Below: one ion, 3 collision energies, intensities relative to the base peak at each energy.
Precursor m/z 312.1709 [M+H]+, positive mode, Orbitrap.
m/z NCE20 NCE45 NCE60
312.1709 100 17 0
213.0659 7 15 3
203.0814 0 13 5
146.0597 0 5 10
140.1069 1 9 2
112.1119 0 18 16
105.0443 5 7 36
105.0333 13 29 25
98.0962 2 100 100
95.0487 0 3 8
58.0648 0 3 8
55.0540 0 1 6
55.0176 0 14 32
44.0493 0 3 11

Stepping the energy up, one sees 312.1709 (C18H22N3O2+) lose its lead to 98.0962 (C6H12N+).
FRAGMENTS	213.0659 C12H9N2O2+, 203.0814 C11H11N2O2+, 112.1119 C7H14N+, 98.0962 C6H12N+, 55.0176 C3H3O+, 44.0493 C2H6N+
FORMULA	C18H21N3O2
SMILES	c1(-c2ccccc2)cc(=O)n(CC(=O)N2CCCCCC2)cn1
NAME	3-(2-(azepan-1-yl)-2-oxoethyl)-6-phenylpyrimidin-4(3H)-one
